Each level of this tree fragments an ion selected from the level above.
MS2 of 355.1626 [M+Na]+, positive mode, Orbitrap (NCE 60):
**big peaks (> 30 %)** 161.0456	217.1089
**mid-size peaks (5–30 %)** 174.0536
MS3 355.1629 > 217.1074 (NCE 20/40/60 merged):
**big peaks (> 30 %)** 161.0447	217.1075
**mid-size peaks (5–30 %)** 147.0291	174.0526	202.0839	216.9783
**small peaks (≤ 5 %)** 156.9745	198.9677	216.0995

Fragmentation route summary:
C18H24N2NaO4+ -(C7H8NO2)-> C11H16NNaO2+
1. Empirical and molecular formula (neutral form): C18H24N2O4
2. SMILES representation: c1(CNC(=O)COc2c(C)n(CCC(C)C)ccc2=O)ccco1
